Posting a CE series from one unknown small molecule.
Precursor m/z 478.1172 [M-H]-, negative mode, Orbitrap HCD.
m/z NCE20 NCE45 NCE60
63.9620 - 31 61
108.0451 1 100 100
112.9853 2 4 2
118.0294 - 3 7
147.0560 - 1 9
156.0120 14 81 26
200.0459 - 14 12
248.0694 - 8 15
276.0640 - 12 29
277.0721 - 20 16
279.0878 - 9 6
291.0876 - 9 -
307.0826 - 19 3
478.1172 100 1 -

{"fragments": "307.0826 C16H11N4O3-; 277.0721 C15H9N4O2-; 156.0120 C6H6NO2S-; 63.9620 O2S-", "formula": "C23H21N5O5S", "class": "Diazines / Pyrimidines and pyrimidine derivatives", "name": "Avosentan", "smiles": "S(=O)(=O)(Nc1nc(-c2ccncc2)nc(OC)c1Oc1ccccc1OC)c1ccc(C)cn1"}
